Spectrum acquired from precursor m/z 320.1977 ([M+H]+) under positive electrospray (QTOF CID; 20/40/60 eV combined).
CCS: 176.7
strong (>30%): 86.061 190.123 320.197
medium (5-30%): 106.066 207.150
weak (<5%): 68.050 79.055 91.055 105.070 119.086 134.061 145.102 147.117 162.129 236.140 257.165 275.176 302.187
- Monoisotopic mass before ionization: 319.1896
- Formula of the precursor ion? C17H26N3O3+
- Base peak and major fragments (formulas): 207.150 C12H19N2O+, 190.123 C12H16NO+, 106.066 C7H8N+, 86.061 C4H8NO+, 68.050 C4H6N+
- What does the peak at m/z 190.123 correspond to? C12H16NO+
- Mass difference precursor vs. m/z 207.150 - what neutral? C5H7NO2
- Any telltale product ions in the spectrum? 91.055 = benzyl/tropylium
- Determine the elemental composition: C17H25N3O3
- What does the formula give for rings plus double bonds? 7
- Does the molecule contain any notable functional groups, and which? amide; alcohol; secondary amine; benzene ring; pyrrolidine
- What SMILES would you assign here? OC1CNC(C(=O)NCc2cccc(NC(=O)C(C)CC)c2)C1
